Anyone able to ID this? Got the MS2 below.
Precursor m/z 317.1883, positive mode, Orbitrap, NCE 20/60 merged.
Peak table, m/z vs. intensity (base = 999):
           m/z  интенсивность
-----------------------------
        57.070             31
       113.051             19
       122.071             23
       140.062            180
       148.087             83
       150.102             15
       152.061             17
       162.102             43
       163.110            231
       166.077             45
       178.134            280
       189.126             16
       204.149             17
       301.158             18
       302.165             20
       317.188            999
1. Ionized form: [M+H]+
2. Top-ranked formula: C16H21FN6
3. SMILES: CC(C)(C)c1ccc(N2CCN(c3ncc(F)cn3)CC2)nn1
